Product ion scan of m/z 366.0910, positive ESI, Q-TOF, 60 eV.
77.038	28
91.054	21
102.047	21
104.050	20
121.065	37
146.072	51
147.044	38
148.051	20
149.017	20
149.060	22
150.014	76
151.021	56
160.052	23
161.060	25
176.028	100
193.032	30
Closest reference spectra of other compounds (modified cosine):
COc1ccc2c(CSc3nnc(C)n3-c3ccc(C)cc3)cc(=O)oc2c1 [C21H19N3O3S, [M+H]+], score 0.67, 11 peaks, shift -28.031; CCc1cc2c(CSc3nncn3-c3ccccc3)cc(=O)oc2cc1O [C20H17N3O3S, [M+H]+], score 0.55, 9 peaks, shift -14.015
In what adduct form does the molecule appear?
[M+H]+
Enter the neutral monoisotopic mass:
365.0834
Candidate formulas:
C19H15N3O3S (+0.9 ppm), C10H24ClN3O5S2 (-2.4 ppm), C13H17F2N3O5S (-5.4 ppm), C12H17F5NO4P (+6.0 ppm); 125 CHNOPSFCl formulas within 10 ppm
Formula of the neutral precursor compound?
C19H15N3O3S
Which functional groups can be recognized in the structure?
methoxy, thioether, benzene ring
Compound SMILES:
COc1ccc2c(CSc3nncn3-c3ccccc3)cc(=O)oc2c1
